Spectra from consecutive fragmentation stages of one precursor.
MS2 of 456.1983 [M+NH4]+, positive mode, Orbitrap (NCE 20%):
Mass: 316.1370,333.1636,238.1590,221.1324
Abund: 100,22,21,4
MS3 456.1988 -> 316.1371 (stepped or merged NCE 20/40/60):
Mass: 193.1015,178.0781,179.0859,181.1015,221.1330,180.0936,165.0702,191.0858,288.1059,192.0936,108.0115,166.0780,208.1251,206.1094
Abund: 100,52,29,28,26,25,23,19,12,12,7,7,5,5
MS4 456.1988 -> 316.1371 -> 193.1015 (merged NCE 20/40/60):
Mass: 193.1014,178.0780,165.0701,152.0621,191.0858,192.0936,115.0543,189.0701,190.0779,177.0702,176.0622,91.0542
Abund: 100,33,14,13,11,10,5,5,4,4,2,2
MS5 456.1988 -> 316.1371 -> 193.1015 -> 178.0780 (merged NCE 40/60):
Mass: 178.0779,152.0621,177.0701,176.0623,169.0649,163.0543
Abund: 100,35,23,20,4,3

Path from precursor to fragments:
C21H34N3O4S2+ -(C3H12N2O2S)-> C18H22NO2S+ -(C3H9NO2S)-> C15H13+ -(CH3)-> C14H10+
Top-ranked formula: C21H30N2O4S2. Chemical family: Benzene and substituted derivatives / Biphenyls and derivatives. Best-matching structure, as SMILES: CC(CNS(=O)(=O)C(C)C)c1ccc(-c2ccc(CCNS(C)(=O)=O)cc2)cc1. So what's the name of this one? Mibampator.
